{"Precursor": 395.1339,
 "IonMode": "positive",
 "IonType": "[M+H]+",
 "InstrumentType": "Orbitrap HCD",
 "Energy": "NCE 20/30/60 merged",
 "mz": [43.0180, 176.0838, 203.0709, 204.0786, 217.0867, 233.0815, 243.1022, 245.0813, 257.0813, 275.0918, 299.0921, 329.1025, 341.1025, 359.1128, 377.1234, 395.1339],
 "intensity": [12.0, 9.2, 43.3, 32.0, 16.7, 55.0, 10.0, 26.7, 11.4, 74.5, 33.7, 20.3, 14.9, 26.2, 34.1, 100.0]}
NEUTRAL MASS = 394.1264
FORMULA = C19H22O9
GROUPS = ketone; phenol; alcohol; benzene ring
SMILES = CC(=O)Cc1cc(=O)c2c(C)cc(O)c(C3OC(CO)C(O)C(O)C3O)c2o1
NAME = Aloeresin B
